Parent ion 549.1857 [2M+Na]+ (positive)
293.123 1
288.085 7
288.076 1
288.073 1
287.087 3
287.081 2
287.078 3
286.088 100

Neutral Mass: 263.0980
Formula: C14H17NO2S
Fragments: 286.088 C14H17NNaO2S+
Instrument: Bruker timsTOF Pro 2
Collision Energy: 20 eV
Ccs: 236.1
